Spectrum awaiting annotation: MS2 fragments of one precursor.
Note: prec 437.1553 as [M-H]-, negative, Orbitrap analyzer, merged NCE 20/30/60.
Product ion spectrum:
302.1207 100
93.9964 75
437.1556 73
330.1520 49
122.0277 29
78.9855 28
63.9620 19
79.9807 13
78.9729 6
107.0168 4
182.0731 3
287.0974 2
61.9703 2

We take [M-H]-, so the intact neutral weighs 437.1553 + 1.0073 = 438.1626 Da.
113 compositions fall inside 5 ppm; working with C21H30N2O4S2 (-4.8 ppm; RDBE 8).
Product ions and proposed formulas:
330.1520 C19H24NO2S-, loss of C2H5NO2S
302.1207 C17H20NO2S-, loss of C4H9NO2S
122.0277 C3H8NO2S-, loss of C18H21NO2S
93.9964 CH4NO2S-, loss of C20H25NO2S
78.9855 CH3O2S-, loss of C20H26N2O2S
Likely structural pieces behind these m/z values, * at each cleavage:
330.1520 *Cc1ccc(-c2ccc(C(C)CNS(=O)(=O)C(C)C)cc2)cc1
302.1207 *C(C)c1ccc(-c2ccc(CCNS(C)(=O)=O)cc2)cc1
93.9964 *NS(C)(=O)=O
78.9855 *S(C)(=O)=O
The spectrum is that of Mibampator, C21H30N2O4S2, SMILES CC(CNS(=O)(=O)C(C)C)c1ccc(-c2ccc(CCNS(C)(=O)=O)cc2)cc1.
